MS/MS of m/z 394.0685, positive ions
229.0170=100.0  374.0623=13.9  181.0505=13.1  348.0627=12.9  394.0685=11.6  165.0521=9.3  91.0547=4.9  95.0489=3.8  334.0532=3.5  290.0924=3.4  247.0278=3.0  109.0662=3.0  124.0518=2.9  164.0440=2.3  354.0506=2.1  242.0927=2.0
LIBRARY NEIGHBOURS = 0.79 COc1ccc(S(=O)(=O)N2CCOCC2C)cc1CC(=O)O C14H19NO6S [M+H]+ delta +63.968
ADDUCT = [M+H]+
FORMULA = C14H14F3N3O5S
FRAGMENTS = 374.0623 C14H14F2N3O5S+; 348.0627 C13H13F3N3O3S+; 229.0170 C9H9O5S+; 91.0547 C7H7+
DIAGNOSTIC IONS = 91.0547 = benzyl/tropylium
SMILES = n1(C)cc(NS(=O)(=O)c2cc(CC(=O)O)ccc2OC)c(C(F)(F)F)n1
INSTRUMENT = Bruker timsTOF Pro 2
COLLISION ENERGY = 20 eV
CCS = 197.3
